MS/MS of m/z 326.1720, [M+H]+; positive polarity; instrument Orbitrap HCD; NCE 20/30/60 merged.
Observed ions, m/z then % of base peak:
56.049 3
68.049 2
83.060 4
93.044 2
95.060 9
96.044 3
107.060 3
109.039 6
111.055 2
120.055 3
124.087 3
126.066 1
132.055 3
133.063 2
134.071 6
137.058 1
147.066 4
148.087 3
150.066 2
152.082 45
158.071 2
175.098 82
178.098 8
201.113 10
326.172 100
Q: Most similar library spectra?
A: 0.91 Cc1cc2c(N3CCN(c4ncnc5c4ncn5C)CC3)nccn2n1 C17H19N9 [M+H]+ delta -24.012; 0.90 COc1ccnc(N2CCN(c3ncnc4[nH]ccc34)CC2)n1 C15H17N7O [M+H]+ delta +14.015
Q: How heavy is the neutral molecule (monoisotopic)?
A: 325.1651
Q: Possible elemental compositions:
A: C8H20F5N7O (-0.7 ppm), C16H19N7O (-1.2 ppm), C21H21F2N (+1.6 ppm), C14H29FNO2PS (+2.0 ppm); 16 CHNOPSFCl formulas within 5 ppm
Q: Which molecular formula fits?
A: C16H19N7O
Q: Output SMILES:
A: n1ccn2nc(C)cc2c1N1CCN(c2nccc(OC)n2)CC1
Q: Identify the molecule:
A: 4-methoxy-2-(4-{2-methylpyrazolo[1,5-a]pyrazin-4-yl}piperazin-1-yl)pyrimidine
